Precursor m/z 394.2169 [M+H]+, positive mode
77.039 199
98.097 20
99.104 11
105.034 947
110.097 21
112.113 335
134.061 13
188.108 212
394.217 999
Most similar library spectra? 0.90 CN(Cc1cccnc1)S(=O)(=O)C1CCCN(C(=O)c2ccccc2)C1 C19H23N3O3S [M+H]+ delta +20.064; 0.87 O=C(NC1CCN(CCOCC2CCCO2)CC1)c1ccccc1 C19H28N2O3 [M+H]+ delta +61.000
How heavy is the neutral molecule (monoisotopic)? 393.2086
Formula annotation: C20H31N3O3S
Formula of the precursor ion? C20H32N3O3S+
Marker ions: 105.034 = benzoyl; 77.039 = phenyl
Structure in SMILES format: CN1CCC(CN(C)S(=O)(=O)C2CCCN(C(=O)c3ccccc3)C2)CC1
Instrument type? Bruker timsTOF Pro 2
Which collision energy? 20/40/60 eV combined
CCS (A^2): 183.3
